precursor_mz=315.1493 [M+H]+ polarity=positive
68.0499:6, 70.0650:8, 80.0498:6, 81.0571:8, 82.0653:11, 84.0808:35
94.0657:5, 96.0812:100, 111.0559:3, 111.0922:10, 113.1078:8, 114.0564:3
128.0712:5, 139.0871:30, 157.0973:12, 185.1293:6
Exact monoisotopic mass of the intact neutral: 314.1413. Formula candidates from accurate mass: C21H18N2O (+0.4 ppm), C13H22N4O3S (+2.4 ppm), C20H23ClO (-5.5 ppm), C17H24ClFO2 (-9.1 ppm); 39 CHNOPSFCl formulas within 10 ppm. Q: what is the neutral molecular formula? C13H22N4O3S. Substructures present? tertiary amine; carbamate; piperidine. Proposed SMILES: CCOC(=O)NC1CCCN(Cc2nnc(OCC)s2)C1. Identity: ethyl N-{1-[(5-ethoxy-1,3,4-thiadiazol-2-yl)methyl]piperidin-3-yl}carbamate. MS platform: Bruker timsTOF Pro 2. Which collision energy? 60 eV. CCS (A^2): 174.4.
